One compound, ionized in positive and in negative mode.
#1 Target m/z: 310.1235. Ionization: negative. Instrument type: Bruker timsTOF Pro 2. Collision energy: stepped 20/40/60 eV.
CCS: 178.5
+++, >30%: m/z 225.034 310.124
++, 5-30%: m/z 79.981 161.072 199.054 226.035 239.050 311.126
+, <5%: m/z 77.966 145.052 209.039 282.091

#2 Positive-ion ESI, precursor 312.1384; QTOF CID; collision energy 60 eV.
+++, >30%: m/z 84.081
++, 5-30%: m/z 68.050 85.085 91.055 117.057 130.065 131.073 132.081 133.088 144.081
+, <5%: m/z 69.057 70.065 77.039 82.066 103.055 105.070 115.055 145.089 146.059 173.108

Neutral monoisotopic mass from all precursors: 311.1308 from 310.1235 as [M-H]-, 311.1311 from 312.1384 as [M+H]+.
- Top-ranked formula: C14H21N3O3S
- Key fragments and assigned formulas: from the [M+H]+ precursor, 144.081 C10H10N+; 132.081 C9H10N+; 130.065 C9H8N+; 117.057 C8H7N+; 84.081 C5H10N+
- Predicted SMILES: C(=O)(CN(C)C1CC1)Nc1cc(S(N)(=O)=O)cc(C)c1C
